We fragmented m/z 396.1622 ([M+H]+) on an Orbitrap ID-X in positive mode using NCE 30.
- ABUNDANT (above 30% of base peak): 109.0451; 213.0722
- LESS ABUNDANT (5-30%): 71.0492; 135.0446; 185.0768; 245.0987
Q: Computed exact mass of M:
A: 395.1533
Q: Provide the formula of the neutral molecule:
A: C23H22FNO4
Q: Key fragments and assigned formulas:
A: 245.0987 C15H14FO2+; 213.0722 C14H10FO+; 109.0451 C7H6F+
Q: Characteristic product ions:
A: 109.0451 = fluorobenzyl
Q: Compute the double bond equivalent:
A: 13
Q: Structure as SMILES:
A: COc1cccc(CNCc2ccc(C(=O)O)cc2)c1OCc1ccccc1F
